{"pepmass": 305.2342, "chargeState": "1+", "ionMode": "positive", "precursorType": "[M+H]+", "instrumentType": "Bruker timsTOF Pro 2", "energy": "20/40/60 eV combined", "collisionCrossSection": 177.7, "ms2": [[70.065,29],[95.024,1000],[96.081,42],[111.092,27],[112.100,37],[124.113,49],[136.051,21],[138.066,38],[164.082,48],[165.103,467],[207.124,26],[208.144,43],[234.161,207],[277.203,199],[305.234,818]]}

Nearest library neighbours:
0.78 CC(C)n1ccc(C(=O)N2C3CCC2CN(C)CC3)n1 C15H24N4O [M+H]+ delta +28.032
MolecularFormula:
C17H28N4O
Parent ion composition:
C17H29N4O+
What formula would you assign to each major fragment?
277.203 C15H25N4O+, 234.161 C13H20N3O+, 208.144 C11H18N3O+, 165.103 C9H13N2O+, 164.082 C8H10N3O+, 124.113 C8H14N+, 96.081 C6H10N+, 95.024 C4H3N2O+
NEUTRAL_LOSSES:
C2H4 (ethylene) to 277.203, C4H9N (pyrrolidine) to 234.161
Which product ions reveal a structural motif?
70.065 = pyrrolinium (proline/pyrrolidine immonium)
Contained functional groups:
amide; tertiary amine; pyrrolidine; pyrazole
What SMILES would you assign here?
CCC(CC)n1ccc(C(=O)N2CCC(N3CCCC3)C2)n1
